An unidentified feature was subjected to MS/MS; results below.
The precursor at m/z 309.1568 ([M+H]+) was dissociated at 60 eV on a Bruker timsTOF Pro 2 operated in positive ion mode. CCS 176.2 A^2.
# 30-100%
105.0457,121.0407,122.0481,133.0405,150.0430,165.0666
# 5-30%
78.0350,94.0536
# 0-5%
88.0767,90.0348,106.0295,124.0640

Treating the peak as [M+H]+ leaves a neutral of 309.1568 - 1.0073 = 308.1495 Da.
Of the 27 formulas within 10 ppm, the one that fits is C14H20N4O4 (+3.5 ppm, RDBE 7).
Assigned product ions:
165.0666 C8H9N2O2+, loss of C6H12N2O2
150.0430 C7H6N2O2+, loss of C7H15N2O2
122.0481 C6H6N2O+, loss of C8H15N2O3
121.0407 C6H5N2O+, loss of C8H16N2O3
105.0457 C6H5N2+, loss of C8H16N2O4
Verdict: COc1ccc(NC(=O)NCC(=O)N2CCOCC2)c(C)n1 (formula C14H20N4O4).
